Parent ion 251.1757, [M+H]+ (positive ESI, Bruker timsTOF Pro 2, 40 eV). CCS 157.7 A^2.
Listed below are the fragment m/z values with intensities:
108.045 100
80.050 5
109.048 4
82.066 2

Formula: C14H22N2O2
Rdbe: 5
Groups: amide
Smiles: c1cc(C(=O)NC(CC)C2CCOCC2)c(C)[nH]1
